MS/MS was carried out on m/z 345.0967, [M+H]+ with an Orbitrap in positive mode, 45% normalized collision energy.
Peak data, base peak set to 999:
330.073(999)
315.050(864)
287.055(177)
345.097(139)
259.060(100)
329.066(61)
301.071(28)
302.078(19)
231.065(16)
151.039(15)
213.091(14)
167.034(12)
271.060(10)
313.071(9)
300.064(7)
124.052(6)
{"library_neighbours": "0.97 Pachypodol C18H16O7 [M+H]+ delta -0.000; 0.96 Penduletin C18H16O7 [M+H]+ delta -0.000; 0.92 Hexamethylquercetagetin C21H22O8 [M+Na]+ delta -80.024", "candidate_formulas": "C18H16O7 (-0.5 ppm), C19H15ClF2N2 (+0.7 ppm), C16H16ClF3N2O (-2.6 ppm); 50 CHNOPSFCl formulas within 5 ppm", "formula": "C18H16O7", "class": "Phenylpropanoids and polyketides / Flavonoids", "np_class": "Shikimates and Phenylpropanoids / Flavonoids / Flavonols", "smiles": "COc1cc(O)c2c(=O)c(OC)c(-c3ccc(OC)c(O)c3)oc2c1", "name": "Ayanin"}
